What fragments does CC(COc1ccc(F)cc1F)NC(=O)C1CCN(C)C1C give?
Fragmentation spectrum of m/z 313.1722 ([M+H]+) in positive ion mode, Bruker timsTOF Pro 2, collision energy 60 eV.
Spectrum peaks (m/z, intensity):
(69.034,36) C4H5O+
(82.066,53) C5H8N+
(83.074,40) C5H9N+
(95.030,102)
(96.082,93) C6H10N+
(98.097,141) C6H12N+
(101.020,863) C5H3F2+
(113.020,110) C6H3F2+
(115.036,129) C6H5F2+
(126.092,147) C7H12NO+
(129.015,999) C6H3F2O+
(143.031,219) C7H5F2O+
CCS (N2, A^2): 175.4
